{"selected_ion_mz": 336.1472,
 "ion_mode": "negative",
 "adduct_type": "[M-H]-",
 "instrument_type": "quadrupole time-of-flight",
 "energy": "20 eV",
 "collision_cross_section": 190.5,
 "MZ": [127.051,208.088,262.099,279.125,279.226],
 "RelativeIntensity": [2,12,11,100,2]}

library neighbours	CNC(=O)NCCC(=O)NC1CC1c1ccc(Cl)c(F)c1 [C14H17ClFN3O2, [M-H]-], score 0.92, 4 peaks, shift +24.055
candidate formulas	C15H20FN5O3 (-1.6 ppm), C18H19N5O2 (+1.8 ppm), C10H20F5N5O2 (+2.3 ppm); 38 CHNOPSFCl formulas within 10 ppm
formula	C18H19N5O2
precursor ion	C18H18N5O2-
groups	amide, urea, benzene ring, pyrazole
smiles	CNC(=O)NCCC(=O)Nc1ccc(-n2ncc3ccccc32)cc1
